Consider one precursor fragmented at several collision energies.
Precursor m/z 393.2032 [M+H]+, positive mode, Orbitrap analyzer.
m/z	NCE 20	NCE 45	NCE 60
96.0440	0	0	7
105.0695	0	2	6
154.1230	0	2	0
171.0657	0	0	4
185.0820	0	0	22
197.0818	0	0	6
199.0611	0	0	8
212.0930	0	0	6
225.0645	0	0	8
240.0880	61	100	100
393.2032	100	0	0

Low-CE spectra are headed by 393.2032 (C21H25N6O2+); high-CE spectra are headed by 240.0880 (C12H10N5O+).
Question: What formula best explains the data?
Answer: C21H24N6O2
Question: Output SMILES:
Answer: c1(-c2cnn(C)c2)nc2ccccn2c1NC(=O)N1CC2CC3CC2C1C3OC
